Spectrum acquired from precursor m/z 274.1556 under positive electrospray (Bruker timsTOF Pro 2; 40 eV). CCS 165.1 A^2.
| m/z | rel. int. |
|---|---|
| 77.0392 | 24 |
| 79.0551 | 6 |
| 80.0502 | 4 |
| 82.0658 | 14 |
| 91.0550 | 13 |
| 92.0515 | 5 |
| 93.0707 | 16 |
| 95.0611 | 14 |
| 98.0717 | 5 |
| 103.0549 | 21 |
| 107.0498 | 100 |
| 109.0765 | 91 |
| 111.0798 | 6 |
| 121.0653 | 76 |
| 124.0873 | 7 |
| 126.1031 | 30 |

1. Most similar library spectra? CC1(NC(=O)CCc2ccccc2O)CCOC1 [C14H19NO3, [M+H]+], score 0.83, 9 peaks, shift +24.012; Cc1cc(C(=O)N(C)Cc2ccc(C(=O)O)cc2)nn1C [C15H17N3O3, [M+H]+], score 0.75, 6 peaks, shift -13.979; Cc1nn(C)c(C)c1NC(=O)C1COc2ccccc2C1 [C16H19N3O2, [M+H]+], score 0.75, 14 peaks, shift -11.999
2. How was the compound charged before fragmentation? [M+H]+
3. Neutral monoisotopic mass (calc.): 273.1477
4. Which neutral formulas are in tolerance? C8H19N9S (-0.3 ppm), C15H19N3O2 (+2.2 ppm), C8H16FN9O (+7.8 ppm); 12 CHNOPSFCl formulas within 10 ppm
5. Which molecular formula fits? C15H19N3O2
6. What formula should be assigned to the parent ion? C15H20N3O2+
7. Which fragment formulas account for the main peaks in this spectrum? 126.1031 C6H12N3+, 121.0653 C8H9O+, 109.0765 C6H9N2+, 107.0498 C7H7O+, 77.0392 C6H5+
8. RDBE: 8
9. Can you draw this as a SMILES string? CCc1c(NC(=O)CCc2cccc(O)c2)cnn1C
